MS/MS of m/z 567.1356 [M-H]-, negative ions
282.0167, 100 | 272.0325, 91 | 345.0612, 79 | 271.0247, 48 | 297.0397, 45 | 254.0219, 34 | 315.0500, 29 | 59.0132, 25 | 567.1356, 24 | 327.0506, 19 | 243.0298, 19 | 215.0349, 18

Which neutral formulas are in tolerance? C25H28O15 (+0.1 ppm), C27H22F6N2O5 (-0.7 ppm), C24H29ClF4N2O5S (+1.2 ppm), C17H31F6N2O8PS (-2.5 ppm), C17H32Cl2F5N4O5P (+3.7 ppm); 395 CHNOPSFCl formulas within 5 ppm
Top-ranked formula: C25H28O15
Peak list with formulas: 345.0612 C17H13O8-, 282.0167 C15H6O6-, 272.0325 C14H8O6-
What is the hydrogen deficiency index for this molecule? 12
npclassifier: Shikimates and Phenylpropanoids; Xanthones; Plant xanthones
Write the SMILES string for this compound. COc1cc2c(=O)c3c(O)c(C4OC(CO)C(O)C(O)C4OC4OCC(O)(CO)C4O)c(O)cc3oc2cc1O
Which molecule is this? Polygalaxanthone XI
Instrument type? Orbitrap ID-X, MSn scans merged into one pseudo-MS2
Energy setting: NCE 20/40/45/60 merged
